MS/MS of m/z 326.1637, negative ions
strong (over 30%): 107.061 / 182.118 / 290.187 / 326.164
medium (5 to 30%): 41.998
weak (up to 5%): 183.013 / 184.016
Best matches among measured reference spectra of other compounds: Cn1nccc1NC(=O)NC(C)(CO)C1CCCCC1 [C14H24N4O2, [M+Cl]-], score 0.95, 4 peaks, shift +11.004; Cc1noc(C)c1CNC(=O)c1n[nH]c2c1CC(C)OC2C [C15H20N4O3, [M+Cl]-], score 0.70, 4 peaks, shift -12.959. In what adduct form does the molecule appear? [M+Cl]-. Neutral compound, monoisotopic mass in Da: 291.1947. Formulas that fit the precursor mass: C16H25N3O2 (-1.3 ppm), C11H26ClN7 (+1.6 ppm), C9H25N9S (-3.7 ppm), C9H22FN9O (+4.0 ppm). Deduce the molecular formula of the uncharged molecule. C16H25N3O2. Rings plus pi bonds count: 6. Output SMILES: C1CCCC(C(C)(CO)NC(=O)Nc2ccncc2C)C1. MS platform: Orbitrap ID-X. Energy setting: NCE 20/30/60 merged.
